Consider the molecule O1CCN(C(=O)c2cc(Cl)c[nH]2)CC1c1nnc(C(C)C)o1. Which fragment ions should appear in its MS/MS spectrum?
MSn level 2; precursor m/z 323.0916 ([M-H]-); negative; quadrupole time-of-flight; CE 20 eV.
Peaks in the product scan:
m/z 99.9955 / 0.04 [C4H3ClN-], 111.0563 / 0.34 [C5H7N2O-], 143.9854 / 0.24, 153.0670 / 0.21 [C7H9N2O2-], 167.0377 / 0.04 [C8H8ClN2-], 169.0174 / 0.67 [C7H6ClN2O-], 183.0326 / 0.03 [C8H8ClN2O-], 211.0280 / 0.23 [C9H8ClN2O2-], 323.0913 / 1.00 [C14H16ClN4O3-]
CCS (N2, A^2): 170.2
